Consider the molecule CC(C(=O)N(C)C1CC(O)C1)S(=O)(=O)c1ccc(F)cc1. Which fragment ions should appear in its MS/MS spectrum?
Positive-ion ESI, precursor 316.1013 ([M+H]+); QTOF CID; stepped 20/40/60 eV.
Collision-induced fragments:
Strong [30-100%] at m/z 84.081 [C5H10N+]	95.030 [C6H4F+]	98.061 [C5H8NO+]	246.060 [C10H13FNO3S+]	316.102 [C14H19FNO4S+].
Medium [5-30%] at m/z 75.023 [C6H3+]	102.092 [C5H12NO+]	103.055	113.084 [C6H11NO+]	123.025	123.061	139.100 [C8H13NO+]	142.997 [C6H4FOS+]	158.992 [C6H4FO2S+]	228.050 [C10H11FNO2S+]	298.091 [C14H17FNO3S+].
CCS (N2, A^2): 167.0
